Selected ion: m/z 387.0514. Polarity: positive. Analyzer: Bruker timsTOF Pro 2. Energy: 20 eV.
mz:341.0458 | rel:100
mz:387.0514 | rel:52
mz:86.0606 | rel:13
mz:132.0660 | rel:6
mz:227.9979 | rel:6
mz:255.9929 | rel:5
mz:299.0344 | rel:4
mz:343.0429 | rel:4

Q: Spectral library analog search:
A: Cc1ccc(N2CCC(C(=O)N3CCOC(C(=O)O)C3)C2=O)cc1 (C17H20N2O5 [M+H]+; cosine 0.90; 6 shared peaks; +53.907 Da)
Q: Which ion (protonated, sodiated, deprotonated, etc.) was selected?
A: [M+H]+
Q: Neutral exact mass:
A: 386.0436
Q: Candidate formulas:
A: C16H16Cl2N2O5 (+1.3 ppm), C23H14O2S2 (+1.6 ppm), C13H15N4O6PS (-2.2 ppm), C18H4F2N8O (-9.0 ppm); 217 CHNOPSFCl formulas within 10 ppm
Q: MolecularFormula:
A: C16H16Cl2N2O5
Q: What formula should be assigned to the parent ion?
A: C16H17Cl2N2O5+
Q: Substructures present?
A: carboxylic acid; amide; lactam; benzene ring; morpholine; aryl chloride
Q: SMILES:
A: O=C(O)C1CN(C(=O)C2CCN(c3cc(Cl)ccc3Cl)C2=O)CCO1
